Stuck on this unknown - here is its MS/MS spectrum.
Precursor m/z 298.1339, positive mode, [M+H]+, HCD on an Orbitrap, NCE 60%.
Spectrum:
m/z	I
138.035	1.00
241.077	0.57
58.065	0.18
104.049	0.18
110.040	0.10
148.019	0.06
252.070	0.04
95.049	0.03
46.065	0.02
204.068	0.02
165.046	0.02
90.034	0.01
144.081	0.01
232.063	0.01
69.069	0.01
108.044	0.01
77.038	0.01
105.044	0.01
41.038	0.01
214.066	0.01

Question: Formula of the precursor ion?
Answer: C17H17FN3O+
Question: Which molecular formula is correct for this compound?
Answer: C17H16FN3O
Question: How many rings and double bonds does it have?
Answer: 11
Question: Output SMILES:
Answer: CCC(N)c1nc2cccc(F)c2c(=O)n1-c1ccccc1
